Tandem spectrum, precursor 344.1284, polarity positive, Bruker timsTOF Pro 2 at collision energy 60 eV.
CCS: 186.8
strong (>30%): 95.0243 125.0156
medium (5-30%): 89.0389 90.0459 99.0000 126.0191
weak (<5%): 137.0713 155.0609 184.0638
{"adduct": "[M+H]+", "formula": "C17H18ClN5O", "smiles": "CC(C)n1ccc(C(=O)Nc2ccnn2Cc2cccc(Cl)c2)n1"}
